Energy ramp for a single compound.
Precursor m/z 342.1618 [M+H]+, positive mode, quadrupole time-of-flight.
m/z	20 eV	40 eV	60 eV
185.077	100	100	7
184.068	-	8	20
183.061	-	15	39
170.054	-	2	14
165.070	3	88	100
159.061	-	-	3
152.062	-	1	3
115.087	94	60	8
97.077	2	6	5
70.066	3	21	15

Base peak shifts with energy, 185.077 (C13H10F+) first, then 165.070 (C13H9+) at the top of the ramp.
What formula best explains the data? C19H20FN3O2
Canonical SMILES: O=C(NC1CCCNC1=O)NC(c1ccccc1)c1cccc(F)c1
